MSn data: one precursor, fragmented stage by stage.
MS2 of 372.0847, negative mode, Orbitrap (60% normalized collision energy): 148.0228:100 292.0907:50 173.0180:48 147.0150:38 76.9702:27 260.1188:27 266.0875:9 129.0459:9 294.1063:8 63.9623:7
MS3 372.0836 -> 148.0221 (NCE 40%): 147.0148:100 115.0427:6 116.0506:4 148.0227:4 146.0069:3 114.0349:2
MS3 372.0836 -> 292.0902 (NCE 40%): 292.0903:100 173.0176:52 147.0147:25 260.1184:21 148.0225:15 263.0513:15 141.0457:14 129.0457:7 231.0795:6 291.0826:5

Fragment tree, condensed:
C18H18N3O2S2- -(CH4O2S)-> C17H14N3S-
ADDUCT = [M-H]-
FORMULA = C18H19N3O2S2
SMILES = CCCc1cc(-c2nc(-c3ccc(NS(C)(=O)=O)cc3)cs2)ccn1
